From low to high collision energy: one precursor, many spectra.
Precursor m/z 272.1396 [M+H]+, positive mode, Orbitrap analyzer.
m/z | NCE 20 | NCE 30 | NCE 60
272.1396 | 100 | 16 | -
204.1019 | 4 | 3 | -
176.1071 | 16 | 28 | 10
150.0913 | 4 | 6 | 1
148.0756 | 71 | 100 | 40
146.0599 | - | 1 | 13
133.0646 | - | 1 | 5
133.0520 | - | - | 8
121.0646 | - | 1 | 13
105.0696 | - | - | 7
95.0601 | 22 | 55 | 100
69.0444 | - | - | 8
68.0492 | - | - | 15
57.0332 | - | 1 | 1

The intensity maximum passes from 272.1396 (C15H18N3O2+) at low energy to 95.0601 (C5H7N2+) at high energy.
fragments: 176.1071 C11H14NO+; 148.0756 C9H10NO+; 146.0599 C9H8NO+; 121.0646 C8H9O+; 95.0601 C5H7N2+; 68.0492 C4H6N+
formula: C15H17N3O2
smiles: CC(C(=O)N1CCc2ccc(O)cc2C1)n1cccn1
